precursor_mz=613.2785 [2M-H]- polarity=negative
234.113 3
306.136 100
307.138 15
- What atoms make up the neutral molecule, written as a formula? C16H21NO5
- What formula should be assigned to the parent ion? C32H41N2O10-
- SMILES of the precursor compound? COc1cccc(C(=O)N(CCC(=O)O)C2CCOCC2)c1
- MS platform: Bruker timsTOF Pro 2
- Which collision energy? 20 eV
- CCS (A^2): 242.1
